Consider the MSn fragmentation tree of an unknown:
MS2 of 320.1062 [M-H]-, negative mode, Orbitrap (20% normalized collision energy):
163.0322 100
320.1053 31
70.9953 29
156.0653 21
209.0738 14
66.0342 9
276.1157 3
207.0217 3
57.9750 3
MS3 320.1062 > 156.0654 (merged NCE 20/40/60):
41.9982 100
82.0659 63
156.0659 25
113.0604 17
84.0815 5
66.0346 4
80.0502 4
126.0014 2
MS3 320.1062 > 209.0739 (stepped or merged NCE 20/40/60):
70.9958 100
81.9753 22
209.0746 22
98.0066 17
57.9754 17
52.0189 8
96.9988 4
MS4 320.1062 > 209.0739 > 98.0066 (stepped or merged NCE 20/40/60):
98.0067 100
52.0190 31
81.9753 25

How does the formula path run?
C15H18N3O3S- -(C5H5NO2)-> C10H13N2OS- -(C6H9NO)-> C4H4NS-
{"formula": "C15H19N3O3S", "smiles": "CCC(C)C(NC(=O)c1sc(-n2cccc2)nc1C)C(=O)O", "name": "EiM08-09946"}
